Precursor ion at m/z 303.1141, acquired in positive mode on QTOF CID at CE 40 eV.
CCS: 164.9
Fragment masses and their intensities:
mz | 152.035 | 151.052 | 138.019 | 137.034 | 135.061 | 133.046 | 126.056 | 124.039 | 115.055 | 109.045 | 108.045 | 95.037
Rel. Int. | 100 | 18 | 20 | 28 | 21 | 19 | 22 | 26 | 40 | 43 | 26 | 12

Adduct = [M+H]+
Candidate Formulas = C16H15FN2O3 (+0.5 ppm), C11H24ClO5P (+6.1 ppm), C8H20ClFN6OS (-7.8 ppm); 51 CHNOPSFCl formulas within 10 ppm
Formula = C16H15FN2O3
Fragments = 152.035 C7H6NO3+, 138.019 C6H4NO3+, 137.034 C6H5N2O2+, 135.061 C9H8F+, 133.046 C9H6F+, 124.039 C6H6NO2+, 115.055 C9H7+, 109.045 C7H6F+
Diagnostic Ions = 109.045 = fluorobenzyl
Smiles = COc1cc(=O)[nH]cc1C(=O)NC1CC1c1cccc(F)c1
